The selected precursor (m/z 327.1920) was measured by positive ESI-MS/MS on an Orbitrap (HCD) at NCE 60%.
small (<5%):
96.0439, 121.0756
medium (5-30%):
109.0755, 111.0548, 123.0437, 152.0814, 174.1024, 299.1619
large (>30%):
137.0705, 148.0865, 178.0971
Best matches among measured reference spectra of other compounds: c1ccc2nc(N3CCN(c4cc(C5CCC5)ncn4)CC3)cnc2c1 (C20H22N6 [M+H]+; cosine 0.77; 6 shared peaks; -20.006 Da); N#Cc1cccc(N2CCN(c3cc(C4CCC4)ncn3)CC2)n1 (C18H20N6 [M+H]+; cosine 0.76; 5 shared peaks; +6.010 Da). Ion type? [M+H]+. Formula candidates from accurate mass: C22H24F2 (+0.4 ppm), C17H22N6O (-2.4 ppm), C19H25F3O (-3.1 ppm), C9H24ClFN10 (-3.3 ppm); 18 CHNOPSFCl formulas within 5 ppm. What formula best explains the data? C17H22N6O. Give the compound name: 4-cyclobutyl-6-[4-(6-methoxypyrimidin-4-yl)piperazin-1-yl]pyrimidine. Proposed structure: COc1cc(N2CCN(c3cc(C4CCC4)ncn3)CC2)ncn1.
